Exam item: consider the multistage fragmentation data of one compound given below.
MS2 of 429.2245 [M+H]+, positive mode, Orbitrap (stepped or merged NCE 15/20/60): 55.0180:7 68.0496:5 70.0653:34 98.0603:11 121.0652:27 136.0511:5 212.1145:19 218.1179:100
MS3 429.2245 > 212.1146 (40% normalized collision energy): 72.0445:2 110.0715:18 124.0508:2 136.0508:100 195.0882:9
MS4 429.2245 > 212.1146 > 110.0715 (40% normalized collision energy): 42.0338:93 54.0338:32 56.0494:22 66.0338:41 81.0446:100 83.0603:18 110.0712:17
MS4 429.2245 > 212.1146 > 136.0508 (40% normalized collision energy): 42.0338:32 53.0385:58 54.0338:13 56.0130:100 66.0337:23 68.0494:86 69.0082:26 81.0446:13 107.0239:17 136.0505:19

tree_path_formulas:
C21H29N6O4+ -(C13H15NO2)-> C8H14N5O2+ -(C3H6N2O2)-> C5H8N3+
C21H29N6O4+ -(C13H15NO2)-> C8H14N5O2+ -(C2H8N2O)-> C6H6N3O+
Assigned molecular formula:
C21H28N6O4
Assigned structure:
c1cc(C(C)NC(=O)Nc2cc(C)n(CC(=O)NC)n2)ccc1OCC(=O)NC1CC1
